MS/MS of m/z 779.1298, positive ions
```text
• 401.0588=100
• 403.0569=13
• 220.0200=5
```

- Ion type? [2M+Na]+
- Computed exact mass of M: 378.0695
- What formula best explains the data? C17H13ClF2N4O2
- IHD? 12
- Instrument: Bruker timsTOF Pro 2
- Energy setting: stepped 20/40/60 eV
- CCS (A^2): 256.6
